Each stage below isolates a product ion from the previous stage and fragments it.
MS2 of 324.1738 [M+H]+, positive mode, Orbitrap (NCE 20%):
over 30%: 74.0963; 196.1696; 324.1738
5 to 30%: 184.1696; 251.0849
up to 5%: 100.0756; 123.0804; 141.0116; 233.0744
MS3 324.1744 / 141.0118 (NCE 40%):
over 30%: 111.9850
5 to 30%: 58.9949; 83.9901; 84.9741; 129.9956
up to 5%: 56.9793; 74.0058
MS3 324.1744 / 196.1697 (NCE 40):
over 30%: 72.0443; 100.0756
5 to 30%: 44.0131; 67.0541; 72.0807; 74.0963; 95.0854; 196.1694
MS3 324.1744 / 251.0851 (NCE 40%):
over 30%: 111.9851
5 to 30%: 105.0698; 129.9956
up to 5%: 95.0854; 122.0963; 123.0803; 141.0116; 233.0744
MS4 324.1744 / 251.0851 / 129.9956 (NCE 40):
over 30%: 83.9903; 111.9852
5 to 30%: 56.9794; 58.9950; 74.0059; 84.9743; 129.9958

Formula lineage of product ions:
C16H26N3O2S+, minus C11H21NO gives C5H5N2OS+
C16H26N3O2S+, minus C4H4N2OS gives C12H22NO+
C16H26N3O2S+, minus C4H11N gives C12H15N2O2S+
FORMULA: C16H25N3O2S
SMILES: C1CC(CCC(=O)N(CC)CC)CCN1C(=O)c1ccsn1
